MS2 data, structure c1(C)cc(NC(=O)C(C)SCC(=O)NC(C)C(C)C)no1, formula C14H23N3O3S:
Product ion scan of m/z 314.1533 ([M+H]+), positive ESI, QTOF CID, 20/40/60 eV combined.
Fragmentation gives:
Mz = [71.086,73.011,99.056,101.006,118.033,188.111,190.108,216.106,314.153]
y = [3,6,5,5,30,100,5,14,3]
